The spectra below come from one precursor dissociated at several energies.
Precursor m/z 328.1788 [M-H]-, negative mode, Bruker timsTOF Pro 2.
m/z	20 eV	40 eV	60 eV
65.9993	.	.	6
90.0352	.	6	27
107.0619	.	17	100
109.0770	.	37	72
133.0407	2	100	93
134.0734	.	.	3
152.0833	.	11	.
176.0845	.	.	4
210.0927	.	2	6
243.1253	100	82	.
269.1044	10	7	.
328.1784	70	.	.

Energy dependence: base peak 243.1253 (C13H15N4O-) at low CE -> 107.0619 (C6H7N2-) at high CE.
fragments	269.1044 C14H13N4O2-, 243.1253 C13H15N4O-, 152.0833 C7H10N3O-, 133.0407 C7H5N2O-, 109.0770 C6H9N2-, 107.0619 C6H7N2-, 90.0352 C6H4N-
formula	C17H23N5O2
name	1,3,5-trimethyl-N-(3-{[(propan-2-yl)carbamoyl]amino}phenyl)-1H-pyrazole-4-carboxamide
smiles	Cc1nn(C)c(C)c1C(=O)Nc1cccc(NC(=O)NC(C)C)c1
